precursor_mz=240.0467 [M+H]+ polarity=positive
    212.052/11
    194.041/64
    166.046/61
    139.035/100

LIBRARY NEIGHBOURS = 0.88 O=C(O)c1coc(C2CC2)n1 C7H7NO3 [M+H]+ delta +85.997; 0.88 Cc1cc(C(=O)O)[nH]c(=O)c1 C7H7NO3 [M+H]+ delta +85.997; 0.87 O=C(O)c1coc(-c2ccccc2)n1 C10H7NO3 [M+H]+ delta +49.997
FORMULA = C11H7F2NO3
RDBE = 8
NAME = 2-[2-(3,4-difluorophenyl)-1,3-oxazol-4-yl]acetic acid
SMILES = O=C(O)Cc1coc(-c2ccc(F)c(F)c2)n1
INSTRUMENT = Orbitrap ID-X
COLLISION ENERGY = NCE 30%
